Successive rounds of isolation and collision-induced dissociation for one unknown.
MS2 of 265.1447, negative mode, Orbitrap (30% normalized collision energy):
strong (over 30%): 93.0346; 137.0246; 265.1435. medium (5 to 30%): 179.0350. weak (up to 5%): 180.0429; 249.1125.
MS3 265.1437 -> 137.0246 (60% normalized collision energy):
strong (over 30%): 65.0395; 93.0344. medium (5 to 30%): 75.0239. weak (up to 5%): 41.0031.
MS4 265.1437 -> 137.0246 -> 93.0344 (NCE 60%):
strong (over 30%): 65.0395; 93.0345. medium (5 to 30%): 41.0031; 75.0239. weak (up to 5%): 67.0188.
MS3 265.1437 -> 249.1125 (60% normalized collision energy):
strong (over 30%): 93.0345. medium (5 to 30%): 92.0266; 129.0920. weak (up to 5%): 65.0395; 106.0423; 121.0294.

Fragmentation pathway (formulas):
C15H21O4- -(C8H16O)-> C7H5O3- -(CO2)-> C6H5O-
C15H21O4- -(CH4)-> C14H17O4-
{"adduct": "[M-H]-", "formula": "C15H22O4", "np_class": "Terpenoids / Sesquiterpenoids / Bisabolane sesquiterpenoids", "smiles": "CC(C)CCCC(C)(O)c1ccc(C(=O)O)cc1O", "name": "S-Sydonic acid", "reported_from": "Aspergillus sydowii, Penicillium expansum, Penicillium aculeatum"}
